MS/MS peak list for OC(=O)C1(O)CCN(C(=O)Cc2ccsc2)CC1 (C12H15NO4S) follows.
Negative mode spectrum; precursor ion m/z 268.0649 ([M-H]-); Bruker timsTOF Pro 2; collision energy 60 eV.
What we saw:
Mz: [67.019,69.034,90.032,94.994,96.045,98.060,122.991,144.065]
abundance: [14,76,13,15,21,53,100,59]
assignment: ["C4H3O-","C4H5O-","C3H6O3-","C5H3S-","C5H6NO-","C5H8NO-","C6H3OS-","C6H10NO3-"]
Collision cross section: 175.2
